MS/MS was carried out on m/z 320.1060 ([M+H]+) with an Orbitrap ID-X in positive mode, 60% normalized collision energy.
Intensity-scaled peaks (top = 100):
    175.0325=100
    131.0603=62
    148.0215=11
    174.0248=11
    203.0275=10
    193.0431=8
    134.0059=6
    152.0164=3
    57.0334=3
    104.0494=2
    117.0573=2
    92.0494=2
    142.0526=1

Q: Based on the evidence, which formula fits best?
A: C15H17N3O3S
Q: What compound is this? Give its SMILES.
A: c1csc(Nc2cccc(C(=O)NCC3COCCO3)c2)n1
